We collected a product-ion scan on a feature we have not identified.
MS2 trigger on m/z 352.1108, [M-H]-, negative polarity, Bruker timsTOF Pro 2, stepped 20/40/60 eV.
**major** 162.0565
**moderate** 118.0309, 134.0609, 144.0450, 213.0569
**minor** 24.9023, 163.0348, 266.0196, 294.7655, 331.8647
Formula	C19H16FN3O3
Smiles	CC1Oc2ccccc2N(CC(=O)NCc2cc(C#N)ccc2F)C1=O
